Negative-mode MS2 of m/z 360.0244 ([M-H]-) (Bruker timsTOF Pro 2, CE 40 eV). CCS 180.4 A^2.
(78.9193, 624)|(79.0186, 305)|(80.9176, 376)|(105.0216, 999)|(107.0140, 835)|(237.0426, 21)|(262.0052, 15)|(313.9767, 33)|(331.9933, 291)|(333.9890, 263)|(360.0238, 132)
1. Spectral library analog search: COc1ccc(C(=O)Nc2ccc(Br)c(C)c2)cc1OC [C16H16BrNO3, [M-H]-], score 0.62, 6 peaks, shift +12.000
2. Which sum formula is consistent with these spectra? C17H16BrNO3
3. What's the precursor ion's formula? C17H15BrNO3-
4. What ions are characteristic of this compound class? 78.9193 = bromide
5. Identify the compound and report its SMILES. CCc1cc(Br)ccc1NC(=O)c1ccc2c(c1)OCCO2
